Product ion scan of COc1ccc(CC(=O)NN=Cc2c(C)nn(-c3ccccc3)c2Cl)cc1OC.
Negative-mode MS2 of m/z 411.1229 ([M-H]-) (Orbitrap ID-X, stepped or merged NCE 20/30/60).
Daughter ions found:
above 30% of base peak | 411.123 / 121.028 / 177.054
5-30% | 136.052 / 41.998 / 181.050 / 167.060 / 197.082 / 162.031 / 147.008 / 141.045
